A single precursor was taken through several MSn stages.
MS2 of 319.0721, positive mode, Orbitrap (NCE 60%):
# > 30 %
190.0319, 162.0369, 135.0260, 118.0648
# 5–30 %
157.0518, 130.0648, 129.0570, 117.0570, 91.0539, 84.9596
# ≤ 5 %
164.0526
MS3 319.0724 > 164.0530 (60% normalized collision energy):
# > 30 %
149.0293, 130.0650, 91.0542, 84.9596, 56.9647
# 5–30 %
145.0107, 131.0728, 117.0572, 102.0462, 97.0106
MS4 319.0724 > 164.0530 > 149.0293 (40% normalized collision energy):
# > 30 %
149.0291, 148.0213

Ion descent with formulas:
C13H14F3N2O2S+ -(C4H4F3NO2)-> C9H10NS+ -(CH3)-> C8H7NS+
What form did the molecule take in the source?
[M+H]+
Empirical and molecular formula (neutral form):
C13H13F3N2O2S
Give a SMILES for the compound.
Cc1ccc(-c2c[nH]cc2C(=O)NCC(O)C(F)(F)F)s1
